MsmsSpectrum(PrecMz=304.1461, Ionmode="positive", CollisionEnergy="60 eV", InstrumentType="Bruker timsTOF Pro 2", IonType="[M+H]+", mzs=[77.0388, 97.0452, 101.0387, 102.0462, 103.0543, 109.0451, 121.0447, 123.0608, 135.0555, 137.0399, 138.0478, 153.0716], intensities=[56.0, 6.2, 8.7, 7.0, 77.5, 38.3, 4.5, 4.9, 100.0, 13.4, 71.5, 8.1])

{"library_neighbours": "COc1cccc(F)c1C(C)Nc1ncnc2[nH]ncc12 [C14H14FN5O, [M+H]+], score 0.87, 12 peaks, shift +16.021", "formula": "C16H18FN3O2", "diagnostic_ions": "109.0451 = fluorobenzyl, 77.0388 = phenyl", "smiles": "COc1ccc(F)cc1C(C)NC(=O)c1cc2n(n1)CCC2"}
